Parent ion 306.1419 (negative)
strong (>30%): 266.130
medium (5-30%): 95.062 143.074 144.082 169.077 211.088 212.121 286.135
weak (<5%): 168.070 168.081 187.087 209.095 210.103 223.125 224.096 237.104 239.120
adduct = [M-H]-
formula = C16H19F2N3O
smiles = Cc1cc(C)c2cc(C(=O)N3CCNCC3C(F)F)[nH]c2c1
instrument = Bruker timsTOF Pro 2
collision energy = stepped 20/40/60 eV
ccs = 173.2
